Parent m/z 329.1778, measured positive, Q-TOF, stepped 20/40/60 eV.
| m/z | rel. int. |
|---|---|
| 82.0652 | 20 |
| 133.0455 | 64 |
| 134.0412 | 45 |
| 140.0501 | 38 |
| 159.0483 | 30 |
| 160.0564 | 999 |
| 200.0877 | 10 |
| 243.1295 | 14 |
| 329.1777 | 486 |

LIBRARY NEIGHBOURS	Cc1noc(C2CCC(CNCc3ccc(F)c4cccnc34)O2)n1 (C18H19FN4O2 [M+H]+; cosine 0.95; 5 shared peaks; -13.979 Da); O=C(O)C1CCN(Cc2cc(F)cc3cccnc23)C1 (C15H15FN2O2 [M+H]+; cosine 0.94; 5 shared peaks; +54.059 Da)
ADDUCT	[M+H]+
CANDIDATE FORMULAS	C15H30F2OS2 (-0.3 ppm), C18H21FN4O (+1.8 ppm), C10H28N6O2S2 (-3.0 ppm), C17H25FO5 (+5.9 ppm); 40 CHNOPSFCl formulas within 10 ppm
FORMULA	C18H21FN4O
FRAGMENTS	160.0564 C10H7FN+; 159.0483 C10H6FN+
GROUPS	tertiary amine; urea; benzene ring; pyridine; piperidine; aryl fluoride
SMILES	O=C1NCCN1C1CCN(Cc2ccc(F)c3cccnc23)CC1
NAME	1-{1-[(5-fluoroquinolin-8-yl)methyl]piperidin-4-yl}imidazolidin-2-one
